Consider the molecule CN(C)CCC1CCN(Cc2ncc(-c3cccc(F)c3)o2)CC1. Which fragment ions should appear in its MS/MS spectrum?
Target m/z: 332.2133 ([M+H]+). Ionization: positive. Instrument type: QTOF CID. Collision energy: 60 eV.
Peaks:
121.0450 999
96.0809 881
124.1124 344
101.0385 279
126.1279 212
123.0241 98
94.0651 97
70.0656 64
CCS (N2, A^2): 181.1
